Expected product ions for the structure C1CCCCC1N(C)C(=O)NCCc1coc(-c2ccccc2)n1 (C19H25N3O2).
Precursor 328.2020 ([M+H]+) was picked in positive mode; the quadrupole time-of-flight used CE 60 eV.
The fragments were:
S (30-100%): 83.0859 [C6H11+] / 104.0500 [C7H6N+] / 115.0549 / 117.0703 / 144.0815 [C10H10N+]. M (5-30%): 77.0388 [C6H5+] / 91.0553 / 103.0545 / 105.0340 [C7H5O+] / 116.0505 [C8H6N+] / 128.0500 [C9H6N+]. W (0-5%): 81.0697 [C6H9+] / 130.0654 [C9H8N+] / 143.0735 [C10H9N+] / 159.0677 [C10H9NO+] / 160.0746 [C10H10NO+].
CCS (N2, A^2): 181.0
